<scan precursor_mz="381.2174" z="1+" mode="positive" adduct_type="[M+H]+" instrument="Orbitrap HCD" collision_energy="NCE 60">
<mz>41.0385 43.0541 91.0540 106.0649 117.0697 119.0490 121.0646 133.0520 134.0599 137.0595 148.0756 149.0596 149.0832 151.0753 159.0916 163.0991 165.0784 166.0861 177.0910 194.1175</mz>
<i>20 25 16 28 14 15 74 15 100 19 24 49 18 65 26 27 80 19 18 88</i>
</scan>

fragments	194.1175 C11H16NO2+, 163.0991 C10H13NO+, 151.0753 C9H11O2+, 149.0596 C9H9O2+, 121.0646 C8H9O+
formula	C23H28N2O3
rdbe	11
groups	amide; methoxy; benzene ring; indole
smiles	CCOc1ccc(C(CNC(=O)C(C)C)c2c[nH]c3ccccc23)cc1OC
